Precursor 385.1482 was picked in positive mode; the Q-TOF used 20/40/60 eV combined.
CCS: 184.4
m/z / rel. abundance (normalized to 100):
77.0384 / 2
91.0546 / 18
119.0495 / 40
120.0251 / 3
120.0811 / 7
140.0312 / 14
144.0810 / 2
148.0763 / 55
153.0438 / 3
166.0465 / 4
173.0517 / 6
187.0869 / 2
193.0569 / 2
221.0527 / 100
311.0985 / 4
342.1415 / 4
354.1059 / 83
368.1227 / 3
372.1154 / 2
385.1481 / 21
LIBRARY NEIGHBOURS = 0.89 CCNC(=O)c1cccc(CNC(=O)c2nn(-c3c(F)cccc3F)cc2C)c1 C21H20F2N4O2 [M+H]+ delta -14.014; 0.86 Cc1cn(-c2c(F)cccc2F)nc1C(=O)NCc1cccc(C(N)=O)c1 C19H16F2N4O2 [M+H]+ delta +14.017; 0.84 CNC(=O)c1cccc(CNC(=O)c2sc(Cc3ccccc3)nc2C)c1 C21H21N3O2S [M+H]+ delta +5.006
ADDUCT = [M+H]+
FORMULA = C20H18F2N4O2
PRECURSOR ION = C20H19F2N4O2+
FRAGMENTS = 354.1059 C19H14F2N3O2+, 221.0527 C11H7F2N2O+, 120.0811 C8H10N+, 119.0495 C8H7O+, 91.0546 C7H7+
NEUTRAL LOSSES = CH5N (methylamine) to 354.1059
SMILES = CNC(=O)c1cccc(CNC(=O)c2nn(-c3c(F)cccc3F)cc2C)c1
